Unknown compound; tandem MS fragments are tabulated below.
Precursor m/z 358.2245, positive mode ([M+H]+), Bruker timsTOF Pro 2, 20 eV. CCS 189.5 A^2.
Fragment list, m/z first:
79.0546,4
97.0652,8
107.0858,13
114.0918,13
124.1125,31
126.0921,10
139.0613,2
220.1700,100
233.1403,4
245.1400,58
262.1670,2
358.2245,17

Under [M+H]+, neutral M equals 358.2245 - 1.0073 = 357.2172 Da.
formula_candidates=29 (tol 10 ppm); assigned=C19H27N5O2; error=+2.1 ppm; rdbe=9
The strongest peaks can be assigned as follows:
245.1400 C13H17N4O+, loss of C6H11NO
233.1403 C12H17N4O+, loss of C7H11NO
220.1700 C14H22NO+, loss of C5H6N4O
126.0921 C7H12NO+, loss of C12H16N4O
124.1125 C8H14N+, loss of C11H14N4O2
114.0918 C6H12NO+, loss of C13H16N4O
107.0858 C8H11+, loss of C11H17N5O2
97.0652 C6H9O+, loss of C13H19N5O
79.0546 C6H7+, loss of C13H21N5O2
Compound: CC1CC(C(=O)N2CCC(NC(=O)c3nccnc3N)C23CCCC3)C1; Formula: C19H27N5O2
Any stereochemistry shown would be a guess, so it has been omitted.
